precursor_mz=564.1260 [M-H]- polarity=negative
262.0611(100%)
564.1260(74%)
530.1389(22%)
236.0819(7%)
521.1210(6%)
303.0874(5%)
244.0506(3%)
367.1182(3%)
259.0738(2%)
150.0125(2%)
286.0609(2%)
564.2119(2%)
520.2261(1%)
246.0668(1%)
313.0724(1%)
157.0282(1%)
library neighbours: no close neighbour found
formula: C29H23N7O2S2
precursor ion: C29H22N7O2S2-
smiles: O=C(c1ccccc1)c1ccc2nc(NC(=O)c3csc(C4CCN(c5ncnc6ccsc56)CC4)n3)[nH]c2c1
instrument: Orbitrap ID-X
collision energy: stepped or merged NCE 20/45/60
